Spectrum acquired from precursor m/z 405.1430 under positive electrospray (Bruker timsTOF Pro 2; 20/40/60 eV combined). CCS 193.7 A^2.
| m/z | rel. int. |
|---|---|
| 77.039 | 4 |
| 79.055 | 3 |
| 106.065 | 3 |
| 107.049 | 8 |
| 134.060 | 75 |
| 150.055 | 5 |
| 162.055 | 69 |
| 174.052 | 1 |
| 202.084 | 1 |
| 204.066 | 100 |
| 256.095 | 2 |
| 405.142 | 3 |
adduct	[M+H]+
formula	C21H19F3N2O3
smiles	O=C(CCN1C(=O)COc2ccccc21)N1CCCc2cc(C(F)(F)F)ccc21
